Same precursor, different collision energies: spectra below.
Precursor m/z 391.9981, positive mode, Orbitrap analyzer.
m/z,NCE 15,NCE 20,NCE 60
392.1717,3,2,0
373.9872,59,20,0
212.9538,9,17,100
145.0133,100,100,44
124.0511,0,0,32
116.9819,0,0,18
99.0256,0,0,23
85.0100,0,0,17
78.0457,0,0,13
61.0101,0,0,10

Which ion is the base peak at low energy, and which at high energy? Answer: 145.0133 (C6H9S2+) and 212.9538 (C8H6BrO2+), respectively.
Q: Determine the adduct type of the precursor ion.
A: [M+H]+
Q: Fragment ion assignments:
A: 373.9872 C14H17BrNO2S2+, 212.9538 C8H6BrO2+, 145.0133 C6H9S2+, 116.9819 C4H5S2+, 99.0256 C5H7S+, 85.0100 C4H5S+, 78.0457 C6H6+
Q: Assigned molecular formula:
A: C14H18BrNO3S2
Q: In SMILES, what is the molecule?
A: COc1ccc(Br)c(C(=O)NCC2(O)CSCCSC2)c1
